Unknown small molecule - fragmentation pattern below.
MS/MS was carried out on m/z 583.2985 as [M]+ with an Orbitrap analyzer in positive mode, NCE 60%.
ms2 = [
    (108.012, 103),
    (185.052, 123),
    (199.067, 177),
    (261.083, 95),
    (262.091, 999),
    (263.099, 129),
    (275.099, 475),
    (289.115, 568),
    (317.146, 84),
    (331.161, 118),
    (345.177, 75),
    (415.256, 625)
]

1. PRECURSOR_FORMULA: C37H44O4P+
2. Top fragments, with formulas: 415.256 C29H36P+, 289.115 C20H18P+, 262.091 C18H15P+
3. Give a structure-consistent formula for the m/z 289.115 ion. C20H18P+
4. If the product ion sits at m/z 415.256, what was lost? C8H8O4
5. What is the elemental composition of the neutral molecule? C37H44O4P+
6. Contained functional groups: ester, phenol, methoxy, benzene ring, long alkyl chain
7. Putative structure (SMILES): COc1cc(C(=O)OCCCCCCCCCCC[P+](c2ccccc2)(c2ccccc2)c2ccccc2)ccc1O
